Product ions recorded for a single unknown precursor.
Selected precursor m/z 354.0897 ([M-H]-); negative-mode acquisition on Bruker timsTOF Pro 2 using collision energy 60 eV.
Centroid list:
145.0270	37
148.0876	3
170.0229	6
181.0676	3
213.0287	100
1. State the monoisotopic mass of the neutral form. 355.0966
2. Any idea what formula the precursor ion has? C16H15F3N3OS-
3. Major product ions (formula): 170.0229 C8H3F3N-; 145.0270 C7H4F3-
4. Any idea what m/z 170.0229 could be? C8H3F3N-
5. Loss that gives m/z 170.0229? C8H12N2OS
6. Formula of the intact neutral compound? C16H16F3N3OS
7. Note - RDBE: 9
8. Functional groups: amide, secondary amine, benzene ring, piperidine, thiazole, trifluoromethyl
9. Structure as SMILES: O=C(Nc1ncc(C2CCNCC2)s1)c1ccc(C(F)(F)F)cc1
